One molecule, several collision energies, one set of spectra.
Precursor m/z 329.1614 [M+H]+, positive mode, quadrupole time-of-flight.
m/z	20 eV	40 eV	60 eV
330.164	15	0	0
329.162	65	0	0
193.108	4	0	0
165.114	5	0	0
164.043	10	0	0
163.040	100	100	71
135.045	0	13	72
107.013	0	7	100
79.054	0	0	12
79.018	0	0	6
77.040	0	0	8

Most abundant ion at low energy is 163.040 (C9H7O3+); at high energy it is 107.013 (C6H3O2+).
{"formula": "C17H20N4O3", "smiles": "Cn1cnnc1C1CCN(C(=O)c2ccc3c(c2)OCCO3)CC1"}
